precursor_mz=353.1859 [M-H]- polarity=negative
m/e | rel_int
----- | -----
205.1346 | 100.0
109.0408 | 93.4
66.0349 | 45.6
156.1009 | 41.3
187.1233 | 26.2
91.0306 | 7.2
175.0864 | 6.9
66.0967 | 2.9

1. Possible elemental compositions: C15H31ClN2O5 (+2.9 ppm), C21H26N2O3 (-3.3 ppm), C20H31ClO3 (-8.5 ppm); 43 CHNOPSFCl formulas within 10 ppm
2. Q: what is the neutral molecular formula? C21H26N2O3
3. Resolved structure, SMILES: O=C(O)CCC1CCCN(C(=O)c2cccn2CCc2ccccc2)C1
4. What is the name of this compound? 3-{1-[1-(2-phenylethyl)-1H-pyrrole-2-carbonyl]piperidin-3-yl}propanoic acid
5. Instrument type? Bruker timsTOF Pro 2
6. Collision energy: 60 eV
7. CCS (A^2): 196.1
